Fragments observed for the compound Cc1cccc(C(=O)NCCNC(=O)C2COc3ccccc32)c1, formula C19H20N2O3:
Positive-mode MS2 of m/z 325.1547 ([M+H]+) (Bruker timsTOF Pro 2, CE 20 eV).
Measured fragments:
strong (>30%): 119.0496 189.1027 325.1549
medium (5-30%): 162.0917 190.0871 161.1083 179.1186 91.0546
weak (<5%): 307.1454 273.1355
